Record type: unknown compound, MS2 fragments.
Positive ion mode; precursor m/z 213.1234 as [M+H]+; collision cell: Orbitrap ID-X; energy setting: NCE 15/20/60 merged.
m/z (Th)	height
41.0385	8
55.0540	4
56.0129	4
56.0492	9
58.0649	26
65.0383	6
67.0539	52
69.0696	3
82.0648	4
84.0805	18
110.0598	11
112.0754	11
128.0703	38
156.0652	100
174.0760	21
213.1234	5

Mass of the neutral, [M+H]+ basis: 213.1234 - 1.0073 = 212.1161 Da
For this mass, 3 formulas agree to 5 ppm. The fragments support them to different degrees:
C10H16N2O3 +0.1 ppm, 93%
C8H18F2N2S +1.2 ppm, 53%
C5H17ClN6O +4.2 ppm, 8%
Peak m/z 128.0703 is consistent with C6H10NO2+, a subformula of C10H16N2O3 but not of C8H18F2N2S.
Since C10H16N2O3 explains more fragment intensity than any rival, it was chosen (+0.1 ppm, RDBE 4).
My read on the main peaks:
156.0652 C7H10NO3+, loss of C3H7N
128.0703 C6H10NO2+, loss of C4H7NO
112.0754 C6H10NO+, loss of C4H7NO2
110.0598 C6H8NO+, loss of C4H9NO2
84.0805 C5H10N+, loss of C5H7NO3; tetrahydropyridinium (piperidine type)
67.0539 C5H7+, loss of C5H10N2O3
58.0649 C3H8N+, loss of C7H9NO3
56.0492 C3H6N+, loss of C7H11NO3
41.0385 C3H5+, loss of C7H12N2O3
Annotated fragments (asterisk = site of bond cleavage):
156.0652 *C(=O)N1CCC(C(=O)O)CC1
128.0703 *N1CCC(C(=O)O)CC1
84.0805 *C1CCN(*)CC1
58.0649 *NC1CC1
Thus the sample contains 1-(cyclopropylcarbamoyl)piperidine-4-carboxylic acid (C10H16N2O3), drawn as O=C(O)C1CCN(C(=O)NC2CC2)CC1.
